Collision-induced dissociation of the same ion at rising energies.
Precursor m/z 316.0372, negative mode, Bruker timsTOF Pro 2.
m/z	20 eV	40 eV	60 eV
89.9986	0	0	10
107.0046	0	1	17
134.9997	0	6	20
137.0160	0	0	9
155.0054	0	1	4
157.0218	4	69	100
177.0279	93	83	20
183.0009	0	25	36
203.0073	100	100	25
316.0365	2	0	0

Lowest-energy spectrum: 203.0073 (C7H2F3N2O2-) on top. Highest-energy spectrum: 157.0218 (C6H3F2N2O-) on top.
1. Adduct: [M-H]-
2. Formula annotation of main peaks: 203.0073 C7H2F3N2O2-, 183.0009 C7HF2N2O2-, 177.0279 C6H4F3N2O-, 157.0218 C6H3F2N2O-
3. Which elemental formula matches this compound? C12H10F3N3O2S
4. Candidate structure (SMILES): O=C(NCc1ccsc1)Nc1cc(C(F)(F)F)c[nH]c1=O
5. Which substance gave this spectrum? 1-[2-oxo-5-(trifluoromethyl)-1,2-dihydropyridin-3-yl]-3-[(thiophen-3-yl)methyl]urea
